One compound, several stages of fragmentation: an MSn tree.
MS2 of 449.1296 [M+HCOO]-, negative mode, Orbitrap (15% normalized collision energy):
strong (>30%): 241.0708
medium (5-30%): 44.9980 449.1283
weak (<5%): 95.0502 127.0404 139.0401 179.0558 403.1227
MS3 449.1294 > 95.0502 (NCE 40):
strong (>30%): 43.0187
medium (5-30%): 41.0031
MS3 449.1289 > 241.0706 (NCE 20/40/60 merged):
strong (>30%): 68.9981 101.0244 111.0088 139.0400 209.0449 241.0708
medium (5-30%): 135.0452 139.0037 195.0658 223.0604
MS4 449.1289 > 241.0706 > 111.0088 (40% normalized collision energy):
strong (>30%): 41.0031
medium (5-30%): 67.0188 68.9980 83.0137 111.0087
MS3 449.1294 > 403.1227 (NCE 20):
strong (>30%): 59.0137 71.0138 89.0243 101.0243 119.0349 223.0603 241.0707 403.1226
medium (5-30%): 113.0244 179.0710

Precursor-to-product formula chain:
C18H25O13- -(C12H18O12)-> C6H7O-
C18H25O13- -(C7H12O7)-> C11H13O6- -(C6H10O3)-> C5H3O3-
C18H25O13- -(CH2O2)-> C17H23O11-
{"formula": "C17H24O11", "smiles": "C(=O)(OC)C1=COC(OC2OC(CO)C(O)C(O)C2O)C2C(C)CC(=O)C12O", "name": "Hastatoside", "main_family": "Verbenaceae"}
